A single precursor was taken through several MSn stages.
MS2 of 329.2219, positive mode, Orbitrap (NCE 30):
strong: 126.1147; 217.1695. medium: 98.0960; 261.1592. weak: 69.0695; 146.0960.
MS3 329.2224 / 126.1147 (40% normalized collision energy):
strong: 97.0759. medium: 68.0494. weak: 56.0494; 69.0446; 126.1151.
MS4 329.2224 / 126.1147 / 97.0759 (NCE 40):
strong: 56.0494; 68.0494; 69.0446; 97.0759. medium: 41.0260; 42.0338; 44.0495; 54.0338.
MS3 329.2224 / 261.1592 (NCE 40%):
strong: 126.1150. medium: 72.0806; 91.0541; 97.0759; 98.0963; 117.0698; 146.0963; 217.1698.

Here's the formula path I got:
C20H29N2O2+, minus C13H15O2 gives C7H14N2+, minus C2H5 gives C5H9N2+
C20H29N2O2+, minus C5H8 gives C15H21N2O2+
{"adduct": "[M+H]+", "formula": "C20H28N2O2", "smiles": "O=C(OC1CCCC1)N1CCN(C2CC2)CC1Cc1ccccc1"}
